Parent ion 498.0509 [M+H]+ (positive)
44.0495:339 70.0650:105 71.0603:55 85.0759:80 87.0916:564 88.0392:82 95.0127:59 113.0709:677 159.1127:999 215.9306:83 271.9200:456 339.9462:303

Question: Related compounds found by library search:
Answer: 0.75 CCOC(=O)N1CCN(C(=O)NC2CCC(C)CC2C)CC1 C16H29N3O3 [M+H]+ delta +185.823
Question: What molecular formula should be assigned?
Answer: C19H20IN3O5
Question: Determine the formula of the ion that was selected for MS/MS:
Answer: C19H21IN3O5+
Question: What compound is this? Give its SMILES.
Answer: CCOC(=O)N1CCN(C(=O)c2cc(I)ccc2NC(=O)c2ccco2)CC1
Question: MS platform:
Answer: Orbitrap ID-X, MSn scans merged into one pseudo-MS2
Question: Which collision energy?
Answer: stepped or merged NCE 15/20/40/60
